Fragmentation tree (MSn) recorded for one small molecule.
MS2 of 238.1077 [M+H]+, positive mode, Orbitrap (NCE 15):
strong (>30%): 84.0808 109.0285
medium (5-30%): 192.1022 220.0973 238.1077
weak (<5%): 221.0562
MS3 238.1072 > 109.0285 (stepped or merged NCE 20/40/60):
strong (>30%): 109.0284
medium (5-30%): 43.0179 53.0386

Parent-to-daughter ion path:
C12H16NO4+ -(C6H11NO2)-> C6H5O2+
formula	C12H15NO4
smiles	Cc1occc1C(=O)NC1(C(=O)O)CCCC1
